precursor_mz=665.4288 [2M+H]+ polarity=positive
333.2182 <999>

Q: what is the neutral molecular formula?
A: C19H28N2O3
Q: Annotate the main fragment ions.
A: 333.2182 C19H29N2O3+
Q: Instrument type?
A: Bruker timsTOF Pro 2
Q: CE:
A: 40 eV
